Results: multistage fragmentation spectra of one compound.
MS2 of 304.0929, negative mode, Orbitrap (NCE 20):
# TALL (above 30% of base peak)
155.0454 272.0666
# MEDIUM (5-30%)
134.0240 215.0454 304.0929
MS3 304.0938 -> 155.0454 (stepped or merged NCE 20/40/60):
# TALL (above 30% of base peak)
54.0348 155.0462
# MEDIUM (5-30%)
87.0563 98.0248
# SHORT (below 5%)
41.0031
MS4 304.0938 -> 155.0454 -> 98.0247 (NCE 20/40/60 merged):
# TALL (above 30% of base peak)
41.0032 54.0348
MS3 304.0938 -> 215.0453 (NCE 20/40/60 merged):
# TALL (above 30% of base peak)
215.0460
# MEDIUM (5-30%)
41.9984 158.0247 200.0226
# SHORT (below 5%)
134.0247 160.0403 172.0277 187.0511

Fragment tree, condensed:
C14H14N3O5- -(C8H7NO2)-> C6H7N2O3- -(C2H3NO)-> C4H4NO2-
C14H14N3O5- -(C3H7NO2)-> C11H7N2O3-
1. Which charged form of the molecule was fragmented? [M-H]-
2. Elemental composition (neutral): C14H15N3O5
3. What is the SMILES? COC(=O)Nc1cccc(Oc2cc(=O)n(C)c(=O)n2C)c1
4. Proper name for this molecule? methyl 3-[(1,3-dimethyl-2,6-dioxo-1,2,3,6-tetrahydro-4-pyrimidinyl)oxy]phenylcarbamate
